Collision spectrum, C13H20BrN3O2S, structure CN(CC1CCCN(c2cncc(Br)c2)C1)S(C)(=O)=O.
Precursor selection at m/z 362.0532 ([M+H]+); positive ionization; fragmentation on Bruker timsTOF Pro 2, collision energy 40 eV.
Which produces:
big peaks: 122.028, 198.987, 239.019, 240.026, 252.026, 362.054. mid-size peaks: 161.108, 184.971, 185.979, 237.003, 253.034, 282.126.
Collision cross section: 168.8
